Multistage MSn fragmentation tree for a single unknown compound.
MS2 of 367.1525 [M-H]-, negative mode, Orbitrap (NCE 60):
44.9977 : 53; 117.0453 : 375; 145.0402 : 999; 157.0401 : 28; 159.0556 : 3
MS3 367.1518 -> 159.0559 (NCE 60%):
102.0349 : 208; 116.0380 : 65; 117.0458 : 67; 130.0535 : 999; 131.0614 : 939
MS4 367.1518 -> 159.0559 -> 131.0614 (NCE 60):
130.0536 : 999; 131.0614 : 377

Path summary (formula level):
C18H19N6O3- -(C9H12N4O2)-> C9H7N2O- -(CO)-> C8H7N2-
1. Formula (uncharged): C18H20N6O3
2. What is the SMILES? O=C(C(O)C(O)c1nc2ccccc2[nH]1)N1CCN(c2ncccn2)CC1
